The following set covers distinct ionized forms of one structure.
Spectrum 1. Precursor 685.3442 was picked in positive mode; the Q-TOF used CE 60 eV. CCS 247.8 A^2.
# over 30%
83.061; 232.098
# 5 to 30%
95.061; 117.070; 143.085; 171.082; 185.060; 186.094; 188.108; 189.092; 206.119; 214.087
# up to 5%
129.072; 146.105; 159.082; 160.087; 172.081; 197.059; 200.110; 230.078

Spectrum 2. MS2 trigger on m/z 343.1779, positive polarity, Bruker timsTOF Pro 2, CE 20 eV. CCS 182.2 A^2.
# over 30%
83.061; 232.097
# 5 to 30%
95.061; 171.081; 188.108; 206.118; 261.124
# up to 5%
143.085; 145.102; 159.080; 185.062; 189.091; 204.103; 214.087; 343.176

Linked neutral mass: 342.1685 from 685.3442 as [2M+H]+, 342.1706 from 343.1779 as [M+H]+
FORMULA: C18H22N4O3
FRAGMENTS: from the [2M+H]+ precursor, 232.098 C13H14NO3+; 188.108 C12H14NO+; 171.082 C12H11O+; 95.061 C5H7N2+; 83.061 C4H7N2+
SMILES: Cn1cc(CNC(=O)N2CCC(c3ccccc3C(=O)O)CC2)cn1
